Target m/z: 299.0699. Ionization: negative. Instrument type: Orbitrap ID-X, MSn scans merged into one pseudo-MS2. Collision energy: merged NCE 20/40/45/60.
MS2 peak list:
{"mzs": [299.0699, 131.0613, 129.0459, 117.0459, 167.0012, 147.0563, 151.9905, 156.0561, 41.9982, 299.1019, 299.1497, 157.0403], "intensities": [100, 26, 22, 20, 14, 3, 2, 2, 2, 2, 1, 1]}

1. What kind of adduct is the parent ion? [M-H]-
2. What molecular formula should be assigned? C15H13ClN4O
3. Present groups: amide, pyridine, aryl chloride
4. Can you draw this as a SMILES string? O=C(Cc1c[nH]c2ncccc12)NCc1cc(Cl)ccn1
